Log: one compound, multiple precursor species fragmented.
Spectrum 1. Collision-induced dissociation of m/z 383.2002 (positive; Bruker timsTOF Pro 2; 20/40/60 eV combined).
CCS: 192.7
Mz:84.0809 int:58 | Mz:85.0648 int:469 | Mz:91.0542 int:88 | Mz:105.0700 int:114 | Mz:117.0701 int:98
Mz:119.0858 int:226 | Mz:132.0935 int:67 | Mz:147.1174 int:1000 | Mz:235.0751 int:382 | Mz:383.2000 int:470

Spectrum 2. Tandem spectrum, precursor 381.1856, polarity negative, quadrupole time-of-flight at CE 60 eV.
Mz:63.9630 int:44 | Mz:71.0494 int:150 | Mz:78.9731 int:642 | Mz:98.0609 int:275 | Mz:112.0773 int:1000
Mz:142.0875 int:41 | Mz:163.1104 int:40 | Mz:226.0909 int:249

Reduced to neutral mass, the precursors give 382.1929 from 383.2002 as [M+H]+, 382.1929 from 381.1856 as [M-H]-.
Formula	C19H30N2O4S
Fragments	from the [M+H]+ precursor, 147.1174 C11H15+; 132.0935 C10H12+; 85.0648 C5H9O+; 84.0809 C5H10N+
Smiles	S(=O)(=O)(NCCC(=O)NC1CCOC1C)c1c(C)c(C)c(C)c(C)c1C
